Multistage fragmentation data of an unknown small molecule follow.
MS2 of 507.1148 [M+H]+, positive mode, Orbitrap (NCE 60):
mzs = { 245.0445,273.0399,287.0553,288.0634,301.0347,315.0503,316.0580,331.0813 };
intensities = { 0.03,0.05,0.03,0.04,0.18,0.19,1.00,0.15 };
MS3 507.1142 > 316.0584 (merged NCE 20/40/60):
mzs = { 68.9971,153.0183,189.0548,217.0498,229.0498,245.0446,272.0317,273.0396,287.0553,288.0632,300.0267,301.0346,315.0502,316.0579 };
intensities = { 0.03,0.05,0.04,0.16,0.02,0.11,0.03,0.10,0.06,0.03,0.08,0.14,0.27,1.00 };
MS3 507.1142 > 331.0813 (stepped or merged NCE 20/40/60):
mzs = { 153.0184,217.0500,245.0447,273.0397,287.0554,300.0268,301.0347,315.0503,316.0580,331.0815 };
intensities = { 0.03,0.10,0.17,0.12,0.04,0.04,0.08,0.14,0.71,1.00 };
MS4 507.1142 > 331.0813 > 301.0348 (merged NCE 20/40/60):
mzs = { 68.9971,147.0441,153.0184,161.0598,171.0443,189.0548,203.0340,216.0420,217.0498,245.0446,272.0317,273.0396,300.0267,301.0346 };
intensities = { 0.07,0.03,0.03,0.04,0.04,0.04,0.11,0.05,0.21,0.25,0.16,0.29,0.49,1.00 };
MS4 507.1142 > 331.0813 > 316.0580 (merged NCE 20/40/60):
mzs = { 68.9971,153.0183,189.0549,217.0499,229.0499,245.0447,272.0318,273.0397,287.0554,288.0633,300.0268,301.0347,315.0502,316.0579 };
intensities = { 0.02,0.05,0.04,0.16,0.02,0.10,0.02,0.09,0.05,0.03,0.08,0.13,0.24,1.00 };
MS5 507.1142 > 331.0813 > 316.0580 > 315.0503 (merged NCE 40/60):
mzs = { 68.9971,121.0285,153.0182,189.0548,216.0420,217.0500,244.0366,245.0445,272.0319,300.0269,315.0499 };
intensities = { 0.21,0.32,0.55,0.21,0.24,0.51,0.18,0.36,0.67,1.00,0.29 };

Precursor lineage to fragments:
C23H23O13+ -(C7H11O6)-> C16H12O7+
C23H23O13+ -(C6H8O6)-> C17H15O7+ -(C2H6)-> C15H9O7+
C23H23O13+ -(C6H8O6)-> C17H15O7+ -(CH3)-> C16H12O7+ -(H)-> C16H11O7+
What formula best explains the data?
C23H22O13
Chemical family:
Flavonoid glycosides
SMILES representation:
COc1cc(-c2oc3cc(OC4OC(C(=O)O)C(O)C(O)C4O)cc(O)c3c(=O)c2OC)ccc1O
